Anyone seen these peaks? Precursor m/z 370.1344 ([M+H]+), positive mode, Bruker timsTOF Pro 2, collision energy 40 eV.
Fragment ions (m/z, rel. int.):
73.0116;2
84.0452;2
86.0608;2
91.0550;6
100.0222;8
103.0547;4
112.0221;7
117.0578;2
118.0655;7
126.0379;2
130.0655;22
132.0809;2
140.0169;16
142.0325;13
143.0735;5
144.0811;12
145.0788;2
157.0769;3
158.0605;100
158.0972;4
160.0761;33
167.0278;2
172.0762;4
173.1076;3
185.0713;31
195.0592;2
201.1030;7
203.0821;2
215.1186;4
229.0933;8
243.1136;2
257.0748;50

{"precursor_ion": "C18H20N5O2S+", "formula": "C18H19N5O2S", "rdbe": "12", "groups": "amide, benzene ring, morpholine, thiazole", "smiles": "Cc1cccc(-n2cc(C(=O)N3CCOCC3c3nc(C)cs3)nn2)c1", "name": "3-(4-methyl-1,3-thiazol-2-yl)-4-[1-(3-methylphenyl)-1H-1,2,3-triazole-4-carbonyl]morpholine"}
